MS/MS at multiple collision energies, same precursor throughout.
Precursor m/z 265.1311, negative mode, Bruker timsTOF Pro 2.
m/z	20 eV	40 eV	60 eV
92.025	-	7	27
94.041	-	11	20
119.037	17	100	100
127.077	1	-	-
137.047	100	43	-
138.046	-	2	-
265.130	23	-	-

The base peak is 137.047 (C5H5N4O-) when the collision energy is low and 119.037 (C5H3N4-) when it is high.
- Which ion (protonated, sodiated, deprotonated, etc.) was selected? [M-H]-
- What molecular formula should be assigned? C12H18N4O3
- Give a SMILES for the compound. N(C(=O)c1nccnc1N)C(CC)(CC)CC(=O)O
